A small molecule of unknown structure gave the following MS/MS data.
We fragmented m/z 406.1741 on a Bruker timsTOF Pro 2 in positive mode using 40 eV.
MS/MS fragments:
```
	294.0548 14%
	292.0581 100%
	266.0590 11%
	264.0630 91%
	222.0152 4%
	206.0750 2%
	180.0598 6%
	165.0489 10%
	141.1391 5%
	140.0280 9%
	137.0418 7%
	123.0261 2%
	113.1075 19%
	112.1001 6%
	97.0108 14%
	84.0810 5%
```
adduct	[M+H]+
precursor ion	C19H28N5OS2+
formula	C19H27N5OS2
rdbe	9
smiles	CCN1CCN(C(=O)C(C)Sc2nnc(Cc3cccs3)n2C2CC2)CC1
